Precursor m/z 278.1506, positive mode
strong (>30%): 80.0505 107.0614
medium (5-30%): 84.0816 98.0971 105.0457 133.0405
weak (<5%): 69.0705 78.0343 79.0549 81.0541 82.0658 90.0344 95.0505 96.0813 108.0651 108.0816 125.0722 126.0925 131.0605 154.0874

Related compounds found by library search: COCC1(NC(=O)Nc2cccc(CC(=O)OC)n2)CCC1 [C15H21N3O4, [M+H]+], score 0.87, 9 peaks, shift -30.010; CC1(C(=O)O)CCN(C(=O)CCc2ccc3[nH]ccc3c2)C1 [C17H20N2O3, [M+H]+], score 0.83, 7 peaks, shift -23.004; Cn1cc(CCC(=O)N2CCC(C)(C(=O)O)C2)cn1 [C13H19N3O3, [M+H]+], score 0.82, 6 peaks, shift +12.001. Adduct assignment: [M+H]+. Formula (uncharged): C14H19N3O3. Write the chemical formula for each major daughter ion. 133.0405 C7H5N2O+; 107.0614 C6H7N2+; 98.0971 C6H12N+; 84.0816 C5H10N+; 80.0505 C5H6N+. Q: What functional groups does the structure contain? amide, lactam, alcohol, pyridine. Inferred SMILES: CN1CCCCC(C(=O)Nc2ncccc2CO)C1=O. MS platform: Bruker timsTOF Pro 2. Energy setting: 60 eV. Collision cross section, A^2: 162.7.
